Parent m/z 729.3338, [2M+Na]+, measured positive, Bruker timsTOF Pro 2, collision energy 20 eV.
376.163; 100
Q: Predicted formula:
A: C18H22F3N3O
